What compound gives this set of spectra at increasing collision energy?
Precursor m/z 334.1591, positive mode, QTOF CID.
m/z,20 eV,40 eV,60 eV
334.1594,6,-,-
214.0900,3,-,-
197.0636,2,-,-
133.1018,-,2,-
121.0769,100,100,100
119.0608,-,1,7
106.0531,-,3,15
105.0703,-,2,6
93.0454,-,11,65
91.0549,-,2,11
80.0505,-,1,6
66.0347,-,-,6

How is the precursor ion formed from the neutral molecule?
[M+H]+
Give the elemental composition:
C17H23N3O2S
Identify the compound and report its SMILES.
CCC(C)c1ccc(S(=O)(=O)NC(C)c2nccnc2C)cc1
Compound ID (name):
4-(butan-2-yl)-N-[(1S)-1-(3-methylpyrazin-2-yl)ethyl]benzene-1-sulfonamide
